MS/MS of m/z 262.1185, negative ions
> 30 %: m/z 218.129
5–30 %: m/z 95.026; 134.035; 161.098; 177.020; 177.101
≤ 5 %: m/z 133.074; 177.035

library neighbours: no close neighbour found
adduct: [M-H]-
formula: C13H17N3O3
neutral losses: CO2 (carbon dioxide) to 218.129
smiles: Cc1ccc(C(=O)N2CCCC(C)(C(=O)O)C2)nn1
instrument: Bruker timsTOF Pro 2
collision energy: 40 eV
ccs: 184.4
